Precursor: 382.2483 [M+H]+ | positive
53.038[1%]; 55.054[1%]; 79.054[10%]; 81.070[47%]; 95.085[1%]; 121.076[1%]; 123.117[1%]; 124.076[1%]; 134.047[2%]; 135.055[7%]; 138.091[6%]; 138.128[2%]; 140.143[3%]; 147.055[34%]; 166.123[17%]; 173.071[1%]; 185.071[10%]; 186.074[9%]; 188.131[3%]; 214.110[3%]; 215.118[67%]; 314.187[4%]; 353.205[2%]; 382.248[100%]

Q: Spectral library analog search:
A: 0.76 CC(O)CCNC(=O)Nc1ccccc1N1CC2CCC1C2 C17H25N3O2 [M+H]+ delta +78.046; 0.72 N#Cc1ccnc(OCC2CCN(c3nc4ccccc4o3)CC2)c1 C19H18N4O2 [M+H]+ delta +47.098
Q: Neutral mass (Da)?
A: 381.2416
Q: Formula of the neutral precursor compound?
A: C23H31N3O2
Q: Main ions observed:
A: 215.118 C13H15N2O+; 166.123 C10H16NO+; 147.055 C8H7N2O+; 81.070 C6H9+; 79.054 C6H7+
Q: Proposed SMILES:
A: CC1(C2CC2)CCN(C(=O)C(=O)Nc2ccc(N3CC4CCC3C4)cc2)CC1
Q: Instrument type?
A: Orbitrap ID-X
Q: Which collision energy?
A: NCE 20/45/60 merged
